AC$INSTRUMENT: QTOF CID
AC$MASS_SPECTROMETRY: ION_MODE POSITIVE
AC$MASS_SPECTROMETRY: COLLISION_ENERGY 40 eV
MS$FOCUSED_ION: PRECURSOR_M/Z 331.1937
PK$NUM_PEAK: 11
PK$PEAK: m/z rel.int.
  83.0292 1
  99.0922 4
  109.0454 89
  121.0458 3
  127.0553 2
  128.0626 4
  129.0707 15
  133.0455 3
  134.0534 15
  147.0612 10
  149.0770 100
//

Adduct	[M+H]+
Precursor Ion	C18H24FN4O+
Fragments	149.0770 C10H10F+, 147.0612 C10H8F+, 134.0534 C9H7F+, 109.0454 C7H6F+, 99.0922 C5H11N2+
Diagnostic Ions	109.0454 = fluorobenzyl
Formula	C18H23FN4O
Rdbe	9
Smiles	Cc1noc(C2CN(CC3CC3c3ccc(F)cc3)CCN2C)n1
